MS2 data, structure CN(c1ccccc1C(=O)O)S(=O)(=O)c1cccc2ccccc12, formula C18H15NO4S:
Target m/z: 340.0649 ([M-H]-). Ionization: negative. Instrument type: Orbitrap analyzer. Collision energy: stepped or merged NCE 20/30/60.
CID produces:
<peaks>
x=63.9619 y=2;
x=64.9697 y=6;
x=106.0658 y=57;
x=115.0549 y=22;
x=170.0273 y=9;
x=191.0165 y=3;
x=216.0814 y=5;
x=230.0967 y=6;
x=232.1122 y=100;
x=296.0742 y=21;
x=340.0642 y=9
</peaks>
